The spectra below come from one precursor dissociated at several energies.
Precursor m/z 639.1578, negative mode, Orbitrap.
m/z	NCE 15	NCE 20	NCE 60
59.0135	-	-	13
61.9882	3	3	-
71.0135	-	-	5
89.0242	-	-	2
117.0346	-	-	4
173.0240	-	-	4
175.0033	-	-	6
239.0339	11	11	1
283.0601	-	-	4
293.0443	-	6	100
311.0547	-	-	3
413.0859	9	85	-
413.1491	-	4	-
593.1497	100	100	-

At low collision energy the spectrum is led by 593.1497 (C27H29O15-); at high energy, 293.0443 (C17H9O5-) takes over.
{"adduct": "[M+HCOO]-", "fragments": "593.1497 C27H29O15-; 413.0859 C21H17O9-; 293.0443 C17H9O5-; 239.0339 C14H7O4-; 59.0135 C2H3O2-", "formula": "C27H30O15", "class": "Phenylpropanoids and polyketides > Flavonoids > Flavonoid glycosides", "name": "Vicenin 2", "smiles": "c1(C2OC(CO)C(O)C(O)C2O)c(O)c(C2OC(CO)C(O)C(O)C2O)c2oc(-c3ccc(O)cc3)cc(=O)c2c1O", "reported_from": "Passiflora incarnata, Citrus reticulata, Citrus deliciosa, Vicia faba and 81 more"}
